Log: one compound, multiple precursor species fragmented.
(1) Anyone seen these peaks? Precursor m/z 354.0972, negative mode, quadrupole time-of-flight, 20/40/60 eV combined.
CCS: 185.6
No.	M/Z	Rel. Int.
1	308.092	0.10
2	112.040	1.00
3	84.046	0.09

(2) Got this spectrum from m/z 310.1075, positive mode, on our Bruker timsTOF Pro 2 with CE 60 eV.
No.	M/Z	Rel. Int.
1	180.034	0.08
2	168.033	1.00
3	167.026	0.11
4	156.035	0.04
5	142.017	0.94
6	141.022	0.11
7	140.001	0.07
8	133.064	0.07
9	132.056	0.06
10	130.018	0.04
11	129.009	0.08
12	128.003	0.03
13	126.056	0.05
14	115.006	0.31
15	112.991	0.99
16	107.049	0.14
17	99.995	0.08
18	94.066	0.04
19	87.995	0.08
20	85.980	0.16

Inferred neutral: 309.0990 from 354.0972 as [M+HCOO]-, 309.1002 from 310.1075 as [M+H]+
1. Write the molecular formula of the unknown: C13H16ClN5O2
2. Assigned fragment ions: from the [M+H]+ precursor, 168.033 C7H7ClN3+; 142.017 C5H5ClN3+; 115.006 C4H4ClN2+; 112.991 C4H2ClN2+; 107.049 C7H7O+
3. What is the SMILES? C1(C(=O)NC)CC(=O)N(C2CN(c3ncc(Cl)cn3)C2)C1
